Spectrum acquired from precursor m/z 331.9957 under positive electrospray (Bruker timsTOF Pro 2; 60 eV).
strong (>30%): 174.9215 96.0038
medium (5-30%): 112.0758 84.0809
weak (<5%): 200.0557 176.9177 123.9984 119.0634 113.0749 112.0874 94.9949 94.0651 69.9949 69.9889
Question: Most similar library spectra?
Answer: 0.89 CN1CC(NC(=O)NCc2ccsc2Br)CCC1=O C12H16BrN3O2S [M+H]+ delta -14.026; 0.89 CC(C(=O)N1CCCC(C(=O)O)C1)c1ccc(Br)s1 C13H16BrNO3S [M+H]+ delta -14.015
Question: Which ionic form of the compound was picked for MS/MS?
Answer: [M+H]+
Question: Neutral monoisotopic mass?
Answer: 330.9878
Question: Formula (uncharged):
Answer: C12H14BrNO3S
Question: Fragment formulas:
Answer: 174.9215 C5H4BrS+, 112.0758 C6H10NO+, 96.0038 C5H4S+
Question: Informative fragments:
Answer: 84.0809 = tetrahydropyridinium (piperidine type)
Question: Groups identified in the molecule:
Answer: carboxylic acid, amide, piperidine, thiophene, aryl bromide
Question: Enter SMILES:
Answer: C(=O)(O)C1CCCN(C(=O)Cc2ccc(Br)s2)C1
